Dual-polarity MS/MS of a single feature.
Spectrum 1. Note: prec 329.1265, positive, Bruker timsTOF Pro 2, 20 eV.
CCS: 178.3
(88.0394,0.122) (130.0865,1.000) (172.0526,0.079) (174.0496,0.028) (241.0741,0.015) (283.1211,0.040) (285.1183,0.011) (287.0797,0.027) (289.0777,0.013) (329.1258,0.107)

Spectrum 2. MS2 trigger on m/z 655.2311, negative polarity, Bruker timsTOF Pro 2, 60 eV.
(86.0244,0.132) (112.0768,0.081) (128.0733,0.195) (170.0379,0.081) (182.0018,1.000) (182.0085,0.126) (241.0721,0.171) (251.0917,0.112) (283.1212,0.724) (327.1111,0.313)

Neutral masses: 328.1192 from 329.1265 as [M+H]+, 328.1192 from 655.2311 as [2M-H]-.
State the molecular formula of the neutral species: C15H21ClN2O4. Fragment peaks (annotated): from the [2M-H]- precursor, 327.1111 C15H20ClN2O4-; 283.1212 C14H20ClN2O2-; 182.0018 C8H5ClNO2-; 128.0733 C6H10NO2-; 86.0244 C3H4NO2-. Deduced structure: COc1cc(Cl)c(C)cc1NC(=O)CN(CC(=O)O)C(C)C. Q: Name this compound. 2-({[(4-chloro-2-methoxy-5-methylphenyl)carbamoyl]methyl}(propan-2-yl)amino)acetic acid.
